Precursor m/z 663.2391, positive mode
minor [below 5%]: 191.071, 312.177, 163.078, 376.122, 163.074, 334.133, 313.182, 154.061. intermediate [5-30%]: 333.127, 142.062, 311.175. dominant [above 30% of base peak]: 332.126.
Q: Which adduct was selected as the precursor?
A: [2M+H]+
Q: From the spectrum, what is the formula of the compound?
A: C16H17N3O5
Q: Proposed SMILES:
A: COc1ccc2c(c1)OCC(C(=O)Nc1cnn(CC(=O)O)c1)C2
Q: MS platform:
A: Bruker timsTOF Pro 2
Q: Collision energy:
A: 40 eV
Q: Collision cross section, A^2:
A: 248.1
